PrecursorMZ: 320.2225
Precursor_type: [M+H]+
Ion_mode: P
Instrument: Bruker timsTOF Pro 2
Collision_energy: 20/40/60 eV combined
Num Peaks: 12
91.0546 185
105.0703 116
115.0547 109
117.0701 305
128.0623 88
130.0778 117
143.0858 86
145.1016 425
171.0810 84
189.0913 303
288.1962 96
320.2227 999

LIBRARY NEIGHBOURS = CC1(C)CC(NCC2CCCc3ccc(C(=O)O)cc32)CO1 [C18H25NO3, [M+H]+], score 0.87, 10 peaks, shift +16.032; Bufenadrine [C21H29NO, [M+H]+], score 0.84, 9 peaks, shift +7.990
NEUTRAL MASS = 319.2147
CANDIDATE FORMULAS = C19H29NO3 (+1.5 ppm), C12H26FN7O2 (+6.3 ppm), C14H27F2N5O (-9.8 ppm); 12 CHNOPSFCl formulas within 10 ppm
FORMULA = C19H29NO3
FRAGMENTS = 288.1962 C18H26NO2+; 189.0913 C12H13O2+; 145.1016 C11H13+; 130.0778 C10H10+; 117.0701 C9H9+; 115.0547 C9H7+; 105.0703 C8H9+; 91.0546 C7H7+
RDBE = 6
SMILES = COCC(CC(C)C)NCC1CCCc2ccc(C(=O)O)cc21
NAME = 8-{[(1-methoxy-4-methylpentan-2-yl)amino]methyl}-5,6,7,8-tetrahydronaphthalene-2-carboxylic acid
